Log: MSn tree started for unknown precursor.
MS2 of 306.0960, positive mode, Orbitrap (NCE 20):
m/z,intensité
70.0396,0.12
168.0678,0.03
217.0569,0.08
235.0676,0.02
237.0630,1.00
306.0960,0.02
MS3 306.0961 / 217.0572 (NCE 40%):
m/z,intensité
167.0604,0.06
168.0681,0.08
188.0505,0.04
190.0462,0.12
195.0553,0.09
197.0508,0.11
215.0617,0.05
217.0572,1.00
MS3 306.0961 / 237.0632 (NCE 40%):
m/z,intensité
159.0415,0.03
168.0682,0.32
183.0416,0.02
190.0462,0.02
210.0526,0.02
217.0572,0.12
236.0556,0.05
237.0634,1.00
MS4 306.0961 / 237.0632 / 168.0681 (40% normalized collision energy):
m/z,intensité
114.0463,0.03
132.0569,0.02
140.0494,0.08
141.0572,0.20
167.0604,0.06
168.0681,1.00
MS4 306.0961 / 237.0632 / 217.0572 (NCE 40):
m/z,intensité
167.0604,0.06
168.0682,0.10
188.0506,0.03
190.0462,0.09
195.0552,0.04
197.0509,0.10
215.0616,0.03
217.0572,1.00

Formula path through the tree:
C14H11F3N5+, minus C2H4FN3 gives C12H7F2N2+
C14H11F3N5+, minus C2H3N3 gives C12H8F3N2+, minus CF3 gives C11H8N2+
C14H11F3N5+, minus C2H3N3 gives C12H8F3N2+, minus FH gives C12H7F2N2+
adduct: [M+H]+
formula: C14H10F3N5
smiles: FC(F)(F)c1cccc(-n2cccc2C=Nn2cnnc2)c1
